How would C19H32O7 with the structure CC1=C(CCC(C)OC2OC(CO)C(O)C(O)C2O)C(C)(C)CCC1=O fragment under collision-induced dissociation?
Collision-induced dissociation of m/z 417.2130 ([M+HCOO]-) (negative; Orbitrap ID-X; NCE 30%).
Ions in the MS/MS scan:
{285.039, 6} / {284.031, 18} / {119.035, 2} <C4H7O4-> / {113.024, 2} <C5H5O3-> / {101.024, 3} <C4H5O3-> / {89.024, 5} <C3H5O3-> / {71.013, 3} <C3H3O2-> / {59.013, 3} <C2H3O2-> / {44.998, 100} <CHO2->
